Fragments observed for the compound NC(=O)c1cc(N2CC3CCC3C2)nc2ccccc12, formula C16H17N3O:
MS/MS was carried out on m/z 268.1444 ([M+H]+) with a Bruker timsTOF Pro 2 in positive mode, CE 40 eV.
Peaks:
major, >30%: 128.0500 [C9H6N+], 188.0828 [C10H10N3O+], 200.0827 [C11H10N3O+], 212.0826 [C12H10N3O+], 226.0980 [C13H12N3O+], 240.1135 [C14H14N3O+], 268.1449 [C16H18N3O+] | moderate, 5-30%: 79.0543 [C6H7+], 81.0698 [C6H9+], 155.0609 [C10H7N2+], 171.0560 [C10H7N2O+], 181.0769 [C12H9N2+], 182.0836 [C12H10N2+], 183.0557 [C11H7N2O+], 183.0919, 238.0986 [C14H12N3O+]
